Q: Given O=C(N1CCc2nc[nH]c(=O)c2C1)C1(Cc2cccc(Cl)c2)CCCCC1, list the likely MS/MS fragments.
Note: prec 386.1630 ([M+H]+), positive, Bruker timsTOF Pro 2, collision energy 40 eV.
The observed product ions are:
#,m/z,相対強度,帰属
1,125.0157,1.00,C7H6Cl+
2,108.0449,0.87,C6H6NO+
3,139.0314,0.35,C8H8Cl+
4,123.0559,0.31,C6H7N2O+
5,135.0558,0.28,C7H7N2O+
6,152.0823,0.25,C7H10N3O+
7,207.0940,0.10,C13H16Cl+
8,151.0314,0.08,C9H8Cl+
9,80.0502,0.08,
10,95.0860,0.07,C7H11+
11,125.0713,0.04,C6H9N2O+
12,81.0706,0.04,C6H9+
13,107.0610,0.04,C6H7N2+
14,126.0559,0.04,
15,150.0669,0.03,C7H8N3O+
16,165.0468,0.03,C10H10Cl+
